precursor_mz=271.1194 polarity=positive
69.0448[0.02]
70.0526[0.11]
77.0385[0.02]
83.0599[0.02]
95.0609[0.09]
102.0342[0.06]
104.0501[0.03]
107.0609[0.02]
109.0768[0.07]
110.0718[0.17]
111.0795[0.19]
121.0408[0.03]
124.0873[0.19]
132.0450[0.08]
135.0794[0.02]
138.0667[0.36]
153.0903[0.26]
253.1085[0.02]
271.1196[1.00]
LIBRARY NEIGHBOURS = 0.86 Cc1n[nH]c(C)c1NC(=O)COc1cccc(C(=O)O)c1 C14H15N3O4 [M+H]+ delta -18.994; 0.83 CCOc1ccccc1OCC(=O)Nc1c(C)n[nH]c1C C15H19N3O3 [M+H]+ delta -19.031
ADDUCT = [M+H]+
FORMULA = C14H14N4O2
DIAGNOSTIC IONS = 77.0385 = phenyl
GROUPS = amide, nitrile, benzene ring, pyrazole
SMILES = Cc1n[nH]c(C)c1NC(=O)COc1ccccc1C#N
NAME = 2-(2-cyanophenoxy)-N-(3,5-dimethyl-1H-pyrazol-4-yl)acetamide
INSTRUMENT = Bruker timsTOF Pro 2
COLLISION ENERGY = stepped 20/40/60 eV
CCS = 166.7
